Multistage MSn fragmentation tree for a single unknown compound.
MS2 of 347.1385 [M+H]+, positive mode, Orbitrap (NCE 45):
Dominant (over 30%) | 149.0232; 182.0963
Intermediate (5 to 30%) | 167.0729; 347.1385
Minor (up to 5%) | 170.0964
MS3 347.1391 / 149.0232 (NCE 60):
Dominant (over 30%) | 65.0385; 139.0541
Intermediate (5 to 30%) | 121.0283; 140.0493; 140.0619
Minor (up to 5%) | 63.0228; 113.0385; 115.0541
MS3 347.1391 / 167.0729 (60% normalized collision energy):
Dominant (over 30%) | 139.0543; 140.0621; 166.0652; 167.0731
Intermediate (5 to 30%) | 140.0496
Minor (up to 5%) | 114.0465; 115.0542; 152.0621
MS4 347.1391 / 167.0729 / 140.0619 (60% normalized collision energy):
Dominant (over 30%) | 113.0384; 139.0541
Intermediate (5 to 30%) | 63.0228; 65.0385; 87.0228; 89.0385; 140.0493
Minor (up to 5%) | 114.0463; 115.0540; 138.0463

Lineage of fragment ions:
C21H19N2O3+, minus C13H14N2 gives C8H5O3+
C21H19N2O3+, minus C9H10NO3 gives C12H9N+, minus CHN gives C11H8+
{"formula": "C21H18N2O3", "smiles": "Cc1cccc(-c2ncccc2CNC(=O)c2ccc3c(c2)OCO3)c1", "name": "N-{[2-(3-METHYLPHENYL)PYRIDIN-3-YL]METHYL}-2H-1,3-BENZODIOXOLE-5-CARBOXAMIDE"}
